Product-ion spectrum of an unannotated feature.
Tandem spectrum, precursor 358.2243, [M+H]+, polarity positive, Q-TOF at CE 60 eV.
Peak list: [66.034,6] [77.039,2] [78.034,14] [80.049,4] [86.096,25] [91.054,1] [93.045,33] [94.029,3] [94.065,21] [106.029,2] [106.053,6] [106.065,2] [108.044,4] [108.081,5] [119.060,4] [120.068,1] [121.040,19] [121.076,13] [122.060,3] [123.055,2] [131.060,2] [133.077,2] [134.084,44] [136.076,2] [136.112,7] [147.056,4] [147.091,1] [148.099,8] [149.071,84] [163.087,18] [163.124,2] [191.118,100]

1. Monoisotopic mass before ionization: 357.2165
2. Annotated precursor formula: C19H28N5O2+
3. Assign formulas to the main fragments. 191.118 C11H15N2O+; 149.071 C8H9N2O+; 134.084 C8H10N2+; 93.045 C5H5N2+; 86.096 C5H12N+
4. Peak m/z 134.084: C8H10N2+
5. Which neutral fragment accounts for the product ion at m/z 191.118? C8H13N3O
6. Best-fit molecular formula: C19H27N5O2
7. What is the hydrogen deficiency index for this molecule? 9
8. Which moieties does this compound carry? amide, methoxy, aniline nitrogen, pyridine, pyrrolidine, imidazole
9. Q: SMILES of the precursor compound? CCCN(CC)c1ccc(C(=O)N2CC(OC)CC2c2ncc[nH]2)cn1
